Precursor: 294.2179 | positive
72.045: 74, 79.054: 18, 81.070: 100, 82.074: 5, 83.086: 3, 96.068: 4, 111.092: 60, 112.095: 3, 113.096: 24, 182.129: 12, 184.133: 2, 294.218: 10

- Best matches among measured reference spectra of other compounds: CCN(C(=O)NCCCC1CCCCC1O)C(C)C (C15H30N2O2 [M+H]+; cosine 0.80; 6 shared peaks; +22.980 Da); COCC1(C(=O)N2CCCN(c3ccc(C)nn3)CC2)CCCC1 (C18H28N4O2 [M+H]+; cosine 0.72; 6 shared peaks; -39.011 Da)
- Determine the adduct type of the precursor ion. [M+H]+
- Mass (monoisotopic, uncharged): 293.2103
- Which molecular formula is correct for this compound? C16H27N3O2
- Give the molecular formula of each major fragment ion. 111.092 C6H11N2+, 81.070 C6H9+, 72.045 C3H6NO+
- Candidate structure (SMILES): COCC1(NC(=O)CCn2ccnc2C(C)C)CCCC1
- Which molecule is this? N-[1-(methoxymethyl)cyclopentyl]-3-[2-(propan-2-yl)-1H-imidazol-1-yl]propanamide
- Instrument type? Bruker timsTOF Pro 2
- CE: 40 eV
- Collision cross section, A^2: 174.5
